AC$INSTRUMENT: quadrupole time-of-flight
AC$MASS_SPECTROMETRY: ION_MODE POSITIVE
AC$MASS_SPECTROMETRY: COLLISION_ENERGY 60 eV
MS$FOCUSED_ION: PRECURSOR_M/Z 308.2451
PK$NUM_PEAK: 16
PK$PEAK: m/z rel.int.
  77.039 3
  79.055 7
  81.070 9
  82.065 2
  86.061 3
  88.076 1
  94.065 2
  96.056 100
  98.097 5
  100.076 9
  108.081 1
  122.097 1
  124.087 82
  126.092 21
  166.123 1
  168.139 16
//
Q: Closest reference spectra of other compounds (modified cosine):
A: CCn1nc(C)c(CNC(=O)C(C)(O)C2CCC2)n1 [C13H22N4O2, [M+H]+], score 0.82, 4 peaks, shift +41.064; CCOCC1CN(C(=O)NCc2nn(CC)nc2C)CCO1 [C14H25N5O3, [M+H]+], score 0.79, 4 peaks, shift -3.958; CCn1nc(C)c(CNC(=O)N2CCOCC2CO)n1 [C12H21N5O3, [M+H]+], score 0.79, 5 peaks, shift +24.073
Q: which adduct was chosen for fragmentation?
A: [M+H]+
Q: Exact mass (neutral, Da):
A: 307.2372
Q: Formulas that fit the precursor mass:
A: C13H30FN5O2 (-1.7 ppm), C16H29N5O (+2.0 ppm), C14H34N3O2P (-3.4 ppm), C13H33N5OS (-9.0 ppm); 6 CHNOPSFCl formulas within 10 ppm
Q: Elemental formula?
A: C16H29N5O
Q: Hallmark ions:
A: 100.076 = methylene-morpholinium
Q: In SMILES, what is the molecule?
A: CCn1nc(C)c(CNC2CCCCC2N2CCOCC2)n1
